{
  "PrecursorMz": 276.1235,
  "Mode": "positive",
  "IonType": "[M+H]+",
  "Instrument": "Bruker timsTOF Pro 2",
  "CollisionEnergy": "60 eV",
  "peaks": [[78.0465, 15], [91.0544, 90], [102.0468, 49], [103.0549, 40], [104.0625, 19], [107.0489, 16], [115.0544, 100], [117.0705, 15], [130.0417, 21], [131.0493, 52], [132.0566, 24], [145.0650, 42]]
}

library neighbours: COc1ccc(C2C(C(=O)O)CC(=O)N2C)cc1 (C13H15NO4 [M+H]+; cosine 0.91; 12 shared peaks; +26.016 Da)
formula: C15H17NO4
fragments: 145.0650 C10H9O+, 131.0493 C9H7O+, 115.0544 C9H7+, 102.0468 C8H6+, 91.0544 C7H7+
diagnostic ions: 91.0544 = benzyl/tropylium
groups: carboxylic acid; lactam; methoxy; benzene ring
smiles: COc1ccc(C2C(C(=O)O)CC(=O)N2C2CC2)cc1
